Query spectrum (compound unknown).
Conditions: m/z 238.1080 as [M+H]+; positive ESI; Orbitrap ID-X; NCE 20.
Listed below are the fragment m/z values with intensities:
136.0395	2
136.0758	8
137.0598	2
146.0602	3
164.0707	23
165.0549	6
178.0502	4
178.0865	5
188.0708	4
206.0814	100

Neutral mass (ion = [M+H]+): 238.1080 - 1.0073 = 237.1007 Da.
Against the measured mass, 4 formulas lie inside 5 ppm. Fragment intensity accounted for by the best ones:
C9H16FNO5 -2.2 ppm, 0%
C12H15NO4 +2.6 ppm, 98%
C13H11N5 -3.0 ppm, 0%
C10H17F2NOS +3.5 ppm, 70%
The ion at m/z 164.0707 discriminates the candidates: C12H15NO4 gives C9H10NO2+, while C10H17F2NOS offers no subformula.
best_formula=C12H15NO4 ppm_error=+2.6 rdbe=6
Fragment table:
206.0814 C11H12NO3+, loss of methanol (CH4O)
178.0865 C10H12NO2+, loss of C2H4O2
165.0549 C9H9O3+, loss of C3H7NO
164.0707 C9H10NO2+, loss of C3H6O2
136.0758 C8H10NO+, loss of C4H6O3
Pieces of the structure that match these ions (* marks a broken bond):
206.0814 *C(=O)c1ccc(NC(C)=O)cc1OCC
178.0865 *c1ccc(NC(C)=O)cc1OCC
136.0758 *Nc1ccc(*)c(OCC)c1
Compound: Ethopabate. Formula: C12H15NO4. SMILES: COC(=O)c1ccc(NC(C)=O)cc1OCC.
